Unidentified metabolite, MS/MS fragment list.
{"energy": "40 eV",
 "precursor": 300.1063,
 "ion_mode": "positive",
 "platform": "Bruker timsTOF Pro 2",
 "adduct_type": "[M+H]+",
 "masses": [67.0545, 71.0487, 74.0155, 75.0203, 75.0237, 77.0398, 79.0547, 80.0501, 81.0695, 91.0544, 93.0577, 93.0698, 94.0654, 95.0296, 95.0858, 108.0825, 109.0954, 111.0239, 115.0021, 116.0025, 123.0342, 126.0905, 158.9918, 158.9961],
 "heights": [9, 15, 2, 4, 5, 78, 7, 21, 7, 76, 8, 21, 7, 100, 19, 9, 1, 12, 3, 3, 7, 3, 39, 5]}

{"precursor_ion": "C14H19FNO3S+", "formula": "C14H18FNO3S", "rdbe": "6", "groups": "methoxy, sulfonamide, benzene ring, aryl fluoride", "smiles": "COC1CC(NS(=O)(=O)c2ccccc2F)C12CCC2", "name": "2-fluoro-N-{3-methoxyspiro[3.3]heptan-1-yl}benzene-1-sulfonamide"}
